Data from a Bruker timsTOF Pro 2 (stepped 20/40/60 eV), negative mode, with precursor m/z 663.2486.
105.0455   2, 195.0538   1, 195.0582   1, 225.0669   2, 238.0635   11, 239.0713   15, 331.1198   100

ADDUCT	[2M-H]-
FORMULA	C19H16N4O2
FRAGMENTS	331.1198 C19H15N4O2-; 238.0635 C13H8N3O2-
SMILES	Cn1cc(C#N)cc1C(=O)Nc1cccc(OCc2ccncc2)c1
NAME	4-cyano-1-methyl-N-{3-[(pyridin-4-yl)methoxy]phenyl}-1H-pyrrole-2-carboxamide
